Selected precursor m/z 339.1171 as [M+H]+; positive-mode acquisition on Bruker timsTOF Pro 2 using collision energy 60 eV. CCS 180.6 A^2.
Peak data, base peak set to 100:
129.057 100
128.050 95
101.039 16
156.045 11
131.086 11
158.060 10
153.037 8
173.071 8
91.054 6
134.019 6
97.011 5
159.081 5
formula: C19H18N2O2S
smiles: CC1(CNC(=O)c2cnc3ccccc3c2)OCCc2sccc21
name: N-({4-methyl-4H,6H,7H-thieno[3,2-c]pyran-4-yl}methyl)quinoline-3-carboxamide
